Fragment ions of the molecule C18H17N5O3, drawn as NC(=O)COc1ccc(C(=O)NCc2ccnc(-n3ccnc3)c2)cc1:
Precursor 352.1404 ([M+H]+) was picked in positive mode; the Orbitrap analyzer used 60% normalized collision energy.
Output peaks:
69.0448:68
106.0526:23
121.0285:557
145.0636:119
146.0715:40
158.0714:24
159.0794:65
173.0825:999
174.0903:314
294.1118:39
